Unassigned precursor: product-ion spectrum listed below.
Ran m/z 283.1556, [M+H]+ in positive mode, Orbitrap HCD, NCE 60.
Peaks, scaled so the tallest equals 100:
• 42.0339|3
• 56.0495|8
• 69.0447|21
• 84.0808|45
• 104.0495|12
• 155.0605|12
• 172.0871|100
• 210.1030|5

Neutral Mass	282.1481
Precursor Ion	C16H19N4O+
Fragments	172.0871 C10H10N3+, 155.0605 C10H7N2+, 84.0808 C5H10N+, 69.0447 C3H5N2+, 56.0495 C3H6N+
Formula	C16H18N4O
Rdbe	10
Groups	lactam; aniline nitrogen; benzene ring; pyrimidine
Smiles	O=C1NCCCCC1Nc1ccnc(-c2ccccc2)n1
